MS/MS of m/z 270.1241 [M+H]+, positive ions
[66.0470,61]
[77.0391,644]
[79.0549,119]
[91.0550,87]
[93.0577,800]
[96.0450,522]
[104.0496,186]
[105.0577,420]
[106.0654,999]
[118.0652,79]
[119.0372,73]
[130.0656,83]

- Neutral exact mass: 269.1164
- Formulas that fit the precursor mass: C8H15N9S (-1.1 ppm), C15H15N3O2 (+1.5 ppm), C10H16ClN7 (+4.7 ppm), C14H20ClNO2 (-5.3 ppm), C8H20FN5S2 (+8.9 ppm); 19 CHNOPSFCl formulas within 10 ppm
- Chemical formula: C15H15N3O2
- For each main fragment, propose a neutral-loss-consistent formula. 106.0654 C7H8N+, 93.0577 C6H7N+, 77.0391 C6H5+
- Which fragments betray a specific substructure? 77.0391 = phenyl
- Determine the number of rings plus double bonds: 10
- Assigned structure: Cc1cc(CC(=O)N(CCC#N)c2ccccc2)no1
- MS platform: Bruker timsTOF Pro 2
- Collision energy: 60 eV
- Collision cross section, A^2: 160.5
